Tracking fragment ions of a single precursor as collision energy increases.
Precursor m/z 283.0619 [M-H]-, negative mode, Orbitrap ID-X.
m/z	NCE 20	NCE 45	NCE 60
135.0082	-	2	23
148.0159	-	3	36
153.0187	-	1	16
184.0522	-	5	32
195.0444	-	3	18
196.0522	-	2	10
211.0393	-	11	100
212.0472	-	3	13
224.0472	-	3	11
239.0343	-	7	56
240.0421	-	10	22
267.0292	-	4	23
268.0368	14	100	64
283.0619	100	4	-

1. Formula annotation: C16H12O5
2. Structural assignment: COc1cc(-c2coc3cc(O)ccc3c2=O)ccc1O
3. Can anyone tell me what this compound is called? 3'-Methoxydaidzein
